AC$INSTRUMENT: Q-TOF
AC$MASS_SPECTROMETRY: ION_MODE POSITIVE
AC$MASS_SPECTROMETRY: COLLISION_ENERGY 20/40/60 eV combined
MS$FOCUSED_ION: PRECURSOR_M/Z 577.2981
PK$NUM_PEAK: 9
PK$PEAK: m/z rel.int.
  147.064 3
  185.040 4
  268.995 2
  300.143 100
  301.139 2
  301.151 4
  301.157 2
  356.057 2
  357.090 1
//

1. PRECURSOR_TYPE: [2M+Na]+
2. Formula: C13H19N5O2
3. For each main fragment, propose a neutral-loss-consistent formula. 300.143 C13H19N5NaO2+
4. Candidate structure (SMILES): COCC(C)(O)CNc1ccc(-n2ccc(C)n2)nn1
